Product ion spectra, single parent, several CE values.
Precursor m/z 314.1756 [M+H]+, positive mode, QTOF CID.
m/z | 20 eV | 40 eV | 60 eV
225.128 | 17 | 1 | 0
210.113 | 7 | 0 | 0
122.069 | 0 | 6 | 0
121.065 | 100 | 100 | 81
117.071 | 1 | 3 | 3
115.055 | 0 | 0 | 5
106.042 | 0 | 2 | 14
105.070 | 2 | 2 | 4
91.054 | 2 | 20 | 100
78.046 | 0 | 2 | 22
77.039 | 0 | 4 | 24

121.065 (C8H9O+) rules the low-energy spectrum, and 91.054 (C7H7+) rules the high-energy one.
formula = C19H23NO3
smiles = COc1cccc(COC(C)C(=O)NC(C)c2ccccc2)c1
name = 2-[(3-methoxyphenyl)methoxy]-N-(1-phenylethyl)propanamide
